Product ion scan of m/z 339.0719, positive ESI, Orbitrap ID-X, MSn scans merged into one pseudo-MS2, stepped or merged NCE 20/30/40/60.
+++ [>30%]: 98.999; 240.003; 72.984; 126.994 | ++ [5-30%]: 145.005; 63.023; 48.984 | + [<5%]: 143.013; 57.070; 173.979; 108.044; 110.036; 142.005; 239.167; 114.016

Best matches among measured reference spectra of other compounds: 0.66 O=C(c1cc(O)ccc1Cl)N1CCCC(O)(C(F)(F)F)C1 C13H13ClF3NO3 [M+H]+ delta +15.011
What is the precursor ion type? [M+H]+
What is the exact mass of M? 338.0645
What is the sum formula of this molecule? C13H14ClF3N2O3
Label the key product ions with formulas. 240.003 C8H6ClF3NO2+; 145.005 C6H6ClO2+; 126.994 C6H4ClO+; 98.999 C5H4Cl+; 63.023 C5H3+; 57.070 C4H9+
Neutral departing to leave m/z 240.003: C5H9NO
List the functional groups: urea, benzene ring, trifluoromethyl, aryl chloride
Structure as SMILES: O1c2ccc(Cl)cc2OC1(NC(=O)NC(C)CC)C(F)(F)F
Title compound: N-(sec-butyl)-N'-[5-chloro-2-(trifluoromethyl)-1,3-benzodioxol-2-yl]urea
